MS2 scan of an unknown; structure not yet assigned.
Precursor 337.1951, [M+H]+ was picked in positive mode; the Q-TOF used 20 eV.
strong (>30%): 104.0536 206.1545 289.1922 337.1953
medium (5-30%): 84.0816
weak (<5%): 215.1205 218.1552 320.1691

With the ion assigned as [M+H]+, the free molecule has mass 337.1951 - 1.0073 = 336.1878.
Elemental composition C18H28N2O2S (+2.0 ppm, RDBE 6), picked from 33 formulas within 10 ppm.
Fragment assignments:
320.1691 C18H26NO2S+, loss of ammonia (H3N)
289.1922 C17H25N2O2+, loss of methanethiol (CH4S)
206.1545 C13H20NO+, loss of C5H9NOS
104.0536 C4H10NS+, loss of C14H19NO2
84.0816 C5H10N+, loss of C13H19NO2S; tetrahydropyridinium (piperidine type)
Observed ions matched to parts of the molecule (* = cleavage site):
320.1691 *C(CCSC)C(=O)N1CCC(Oc2cc(C)ccc2C)CC1
289.1922 *CCC(N)C(=O)N1CCC(Oc2cc(C)ccc2C)CC1
206.1545 *N1CCC(Oc2cc(C)ccc2C)CC1
104.0536 *C(N)CCSC
Hence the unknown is CSCCC(N)C(=O)N1CCC(Oc2cc(C)ccc2C)CC1, corresponding to C18H28N2O2S.
